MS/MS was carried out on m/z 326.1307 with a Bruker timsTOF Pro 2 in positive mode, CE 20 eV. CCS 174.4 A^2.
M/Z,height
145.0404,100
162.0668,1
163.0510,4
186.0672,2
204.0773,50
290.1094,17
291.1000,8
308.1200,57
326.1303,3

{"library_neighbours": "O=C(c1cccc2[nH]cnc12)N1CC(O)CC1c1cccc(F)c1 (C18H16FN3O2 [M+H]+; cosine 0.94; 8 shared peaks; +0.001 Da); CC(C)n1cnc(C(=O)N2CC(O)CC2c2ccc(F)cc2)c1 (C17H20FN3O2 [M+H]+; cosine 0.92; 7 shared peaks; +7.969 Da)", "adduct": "[M+H]+", "neutral_mass": "325.1227", "candidate_formulas": "C12H21ClF5NO (+0.7 ppm), C18H16FN3O2 (+2.4 ppm), C10H20F5N3OS (-4.0 ppm), C13H25ClNO4P (+7.5 ppm); 46 CHNOPSFCl formulas within 10 ppm", "formula": "C18H16FN3O2", "precursor_ion": "C18H17FN3O2+", "groups": "amide, alcohol, benzene ring, pyrrolidine, imidazole, aryl fluoride", "name": "1-(1H-1,3-benzodiazole-4-carbonyl)-5-(4-fluorophenyl)pyrrolidin-3-ol", "smiles": "O=C(c1cccc2[nH]cnc12)N1CC(O)CC1c1ccc(F)cc1"}
